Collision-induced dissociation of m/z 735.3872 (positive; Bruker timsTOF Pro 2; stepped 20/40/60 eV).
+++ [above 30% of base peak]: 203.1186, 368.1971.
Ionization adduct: [2M+H]+
Proposed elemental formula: C21H25N3O3
Formula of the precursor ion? C42H51N6O6+
Identify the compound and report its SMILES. CCOc1ccccc1NC(=O)C(C)Nc1cccc(N2CCCC2=O)c1
